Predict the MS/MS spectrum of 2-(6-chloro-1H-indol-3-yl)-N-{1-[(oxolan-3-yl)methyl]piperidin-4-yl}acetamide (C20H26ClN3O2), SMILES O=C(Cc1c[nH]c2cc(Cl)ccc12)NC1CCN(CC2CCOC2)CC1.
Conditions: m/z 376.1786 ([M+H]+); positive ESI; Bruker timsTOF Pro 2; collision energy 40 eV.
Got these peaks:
mz,intensity,formula
376.180,21,C20H27ClN3O2+
275.095,15,C15H16ClN2O+
261.079,2,C14H14ClN2O+
211.145,4,C11H19N2O2+
192.022,6,C10H7ClNO+
185.166,3,C10H21N2O+
168.139,9,C10H18NO+
166.123,2,C10H16NO+
164.027,56,C9H7ClN+
98.097,100,C6H12N+
96.081,4,C6H10N+
70.066,2,C4H8N+
